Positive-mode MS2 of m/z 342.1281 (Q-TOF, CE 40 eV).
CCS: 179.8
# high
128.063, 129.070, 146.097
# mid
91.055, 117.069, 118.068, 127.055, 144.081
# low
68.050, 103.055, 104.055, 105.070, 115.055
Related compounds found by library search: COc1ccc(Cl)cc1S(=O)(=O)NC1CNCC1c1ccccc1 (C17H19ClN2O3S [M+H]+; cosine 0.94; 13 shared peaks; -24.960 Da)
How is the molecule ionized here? [M+H]+
Exact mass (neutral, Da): 341.1198
Possible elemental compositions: C11H19N9S2 (+1.0 ppm), C18H19N3O2S (+3.0 ppm), C11H19F3N5O2P (-5.9 ppm), C15H15N7O3 (-8.2 ppm); 65 CHNOPSFCl formulas within 10 ppm
Which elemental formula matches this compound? C18H19N3O2S
What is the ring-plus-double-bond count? 11
Translate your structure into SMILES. Cc1cccc(S(=O)(=O)NC2CNCC2c2ccccc2)c1C#N
